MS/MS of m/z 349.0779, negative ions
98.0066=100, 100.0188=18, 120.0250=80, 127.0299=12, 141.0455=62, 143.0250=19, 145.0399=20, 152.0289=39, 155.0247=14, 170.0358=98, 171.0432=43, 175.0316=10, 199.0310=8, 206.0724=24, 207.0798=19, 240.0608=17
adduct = [M+HCOO]-
candidate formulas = C15H19Cl2FO (0.0 ppm), C14H13FN4OS (+0.9 ppm), C13H20O4S2 (-2.0 ppm), C11H20ClF2O3P (-3.2 ppm); 58 CHNOPSFCl formulas within 10 ppm
formula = C14H13FN4OS
rdbe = 10
groups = nitrile; urea; benzene ring; thiazole; aryl fluoride
smiles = Cc1csc(CNC(=O)NCc2ccc(C#N)cc2F)n1
instrument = Bruker timsTOF Pro 2
collision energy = 40 eV
ccs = 254.3
